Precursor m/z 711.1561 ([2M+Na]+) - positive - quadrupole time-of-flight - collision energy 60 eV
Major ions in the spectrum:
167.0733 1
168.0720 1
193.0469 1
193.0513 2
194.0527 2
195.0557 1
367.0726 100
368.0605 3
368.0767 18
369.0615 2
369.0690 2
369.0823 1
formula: C17H16N2O4S
fragments: 367.0726 C17H16N2NaO4S+
rdbe: 11
groups: amide, methoxy, nitrile, benzene ring, thiophene
smiles: COc1cc(C(=O)Nc2sc(C)c(C)c2C#N)cc2c1OCCO2
